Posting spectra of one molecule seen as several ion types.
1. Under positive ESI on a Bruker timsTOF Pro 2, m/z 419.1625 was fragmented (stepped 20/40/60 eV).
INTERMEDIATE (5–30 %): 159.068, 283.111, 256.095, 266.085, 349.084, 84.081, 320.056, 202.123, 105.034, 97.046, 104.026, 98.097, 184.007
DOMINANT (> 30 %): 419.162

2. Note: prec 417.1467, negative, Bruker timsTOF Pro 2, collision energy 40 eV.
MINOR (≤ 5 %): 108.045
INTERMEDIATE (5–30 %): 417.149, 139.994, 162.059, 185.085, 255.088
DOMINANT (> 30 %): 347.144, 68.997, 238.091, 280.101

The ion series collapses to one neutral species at 418.1552 from 419.1625 as [M+H]+, 418.1540 from 417.1467 as [M-H]-.
1. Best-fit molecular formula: C19H25F3N2O3S
2. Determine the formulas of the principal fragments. from the [M+H]+ precursor, 349.084 C14H16F3N2O3S+; 283.111 C13H19N2O3S+; 266.085 C13H16NO3S+; 256.095 C13H13F3NO+; 84.081 C5H10N+
3. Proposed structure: CC1CCCCN1S(=O)(=O)c1ccc(C(=O)NC(C)(C2CC2)C(F)(F)F)cc1
